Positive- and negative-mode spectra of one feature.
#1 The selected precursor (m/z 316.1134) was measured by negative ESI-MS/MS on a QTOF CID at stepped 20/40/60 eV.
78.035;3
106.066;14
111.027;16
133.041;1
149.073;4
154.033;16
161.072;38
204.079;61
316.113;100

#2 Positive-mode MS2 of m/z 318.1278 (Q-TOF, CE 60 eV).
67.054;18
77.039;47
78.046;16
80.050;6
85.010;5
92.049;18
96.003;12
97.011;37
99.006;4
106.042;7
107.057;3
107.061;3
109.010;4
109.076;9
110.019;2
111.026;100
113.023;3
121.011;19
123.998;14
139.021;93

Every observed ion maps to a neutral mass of 317.1207 from 316.1134 as [M-H]-; 317.1205 from 318.1278 as [M+H]+.
Formula: C16H19N3O2S
Fragments: from the [M-H]- precursor, 204.079 C10H10N3O2-; 161.072 C9H9N2O-; 154.033 C7H8NOS-; 149.073 C8H9N2O-; 111.027 C6H7S-
Name: 3-[(3-ethylthiophen-2-yl)formamido]-N-[(pyridin-3-yl)methyl]propanamide
Smiles: n1cccc(CNC(=O)CCNC(=O)c2sccc2CC)c1
